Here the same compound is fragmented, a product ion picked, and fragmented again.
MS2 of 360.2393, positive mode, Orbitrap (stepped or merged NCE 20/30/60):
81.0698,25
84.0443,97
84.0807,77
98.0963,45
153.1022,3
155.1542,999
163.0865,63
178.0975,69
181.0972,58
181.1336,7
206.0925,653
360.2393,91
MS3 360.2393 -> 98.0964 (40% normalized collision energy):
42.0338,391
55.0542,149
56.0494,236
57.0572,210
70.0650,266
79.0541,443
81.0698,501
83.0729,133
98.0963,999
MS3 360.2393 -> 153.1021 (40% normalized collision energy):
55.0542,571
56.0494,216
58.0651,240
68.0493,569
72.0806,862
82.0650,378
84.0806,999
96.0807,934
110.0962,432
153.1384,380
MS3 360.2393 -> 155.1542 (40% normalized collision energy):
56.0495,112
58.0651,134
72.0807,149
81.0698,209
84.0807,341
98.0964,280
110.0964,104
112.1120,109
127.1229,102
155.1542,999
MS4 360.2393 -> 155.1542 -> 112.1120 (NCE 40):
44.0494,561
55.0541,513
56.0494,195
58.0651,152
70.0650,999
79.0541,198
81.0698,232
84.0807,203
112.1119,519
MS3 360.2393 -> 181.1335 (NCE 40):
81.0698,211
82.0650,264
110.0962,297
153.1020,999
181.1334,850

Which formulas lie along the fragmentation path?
C19H30N5O2+ -(C13H18N4O2)-> C6H12N+
C19H30N5O2+ -(C11H17N3O)-> C8H13N2O+
C19H30N5O2+ -(C10H11N3O2)-> C9H19N2+ -(C2H5N)-> C7H14N+
C19H30N5O2+ -(C9H13N3O)-> C10H17N2O+
1. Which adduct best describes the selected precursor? [M+H]+
2. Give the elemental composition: C19H29N5O2
3. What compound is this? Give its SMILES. O=C(Nc1ccc(N2CCOCC2)cn1)N1C2CCC1CN(CC)CC2
